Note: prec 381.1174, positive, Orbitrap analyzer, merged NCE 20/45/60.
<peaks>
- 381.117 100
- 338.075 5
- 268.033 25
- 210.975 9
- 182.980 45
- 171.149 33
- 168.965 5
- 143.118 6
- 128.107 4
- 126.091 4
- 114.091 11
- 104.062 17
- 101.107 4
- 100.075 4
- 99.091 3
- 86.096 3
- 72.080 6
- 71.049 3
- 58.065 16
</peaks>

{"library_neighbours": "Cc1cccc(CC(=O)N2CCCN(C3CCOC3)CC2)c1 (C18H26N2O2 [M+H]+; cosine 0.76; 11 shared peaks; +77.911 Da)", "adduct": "[M+H]+", "neutral_mass": "380.1099", "formula": "C18H25BrN2O2", "precursor_ion": "C18H26BrN2O2+", "fragments": "268.033 C12H15BrNO+, 210.975 C9H8BrO+, 182.980 C8H8Br+, 171.149 C9H19N2O+, 143.118 C7H15N2O+, 114.091 C6H12NO+, 104.062 C8H8+, 58.065 C3H8N+", "groups": "amide, tertiary amine, benzene ring, aryl bromide", "smiles": "O=C(CCc1ccccc1Br)N1CCCN(C2CCOC2)CC1"}
